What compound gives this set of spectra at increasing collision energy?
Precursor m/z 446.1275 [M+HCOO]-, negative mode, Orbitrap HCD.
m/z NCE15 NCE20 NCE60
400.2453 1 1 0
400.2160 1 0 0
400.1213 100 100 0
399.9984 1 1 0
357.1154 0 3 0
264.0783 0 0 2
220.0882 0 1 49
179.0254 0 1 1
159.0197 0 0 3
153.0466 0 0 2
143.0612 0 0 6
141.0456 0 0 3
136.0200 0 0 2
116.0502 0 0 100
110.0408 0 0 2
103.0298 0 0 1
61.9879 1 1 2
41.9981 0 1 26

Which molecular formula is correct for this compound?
C22H16FN5O2
Candidate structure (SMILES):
NC(=O)c1cc(NC(=O)c2cn(-c3ccccc3)nc2-c2ccncc2)ccc1F
